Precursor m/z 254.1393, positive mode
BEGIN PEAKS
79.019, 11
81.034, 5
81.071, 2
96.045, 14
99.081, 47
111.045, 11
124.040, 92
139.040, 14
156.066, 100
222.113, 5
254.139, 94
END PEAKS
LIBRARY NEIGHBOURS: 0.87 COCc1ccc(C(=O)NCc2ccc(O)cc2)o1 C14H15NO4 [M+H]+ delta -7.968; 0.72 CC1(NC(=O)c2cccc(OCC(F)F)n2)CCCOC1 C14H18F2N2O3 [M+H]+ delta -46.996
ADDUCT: [M+H]+
FORMULA: C13H19NO4
SMILES: COCc1ccc(C(=O)NC2(C)CCCOC2)o1
INSTRUMENT: Bruker timsTOF Pro 2
COLLISION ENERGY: stepped 20/40/60 eV
CCS: 157.6
